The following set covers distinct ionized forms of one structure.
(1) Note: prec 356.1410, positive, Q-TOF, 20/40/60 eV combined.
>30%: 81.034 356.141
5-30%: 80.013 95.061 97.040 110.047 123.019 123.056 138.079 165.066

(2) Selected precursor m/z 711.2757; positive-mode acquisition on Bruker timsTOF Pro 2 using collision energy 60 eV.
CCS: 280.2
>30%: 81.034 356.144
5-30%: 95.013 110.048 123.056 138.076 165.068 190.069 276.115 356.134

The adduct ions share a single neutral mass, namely 355.1337 from 356.1410 as [M+H]+, 355.1342 from 711.2757 as [2M+H]+.
Formula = C19H18FN3O3
Fragments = from the [2M+H]+ precursor, 276.115 C14H15FN3O2+; 123.056 C6H7N2O+; 81.034 C5H5O+
Smiles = CCCn1nc(C(=O)N(Cc2ccco2)c2ccccc2F)ccc1=O
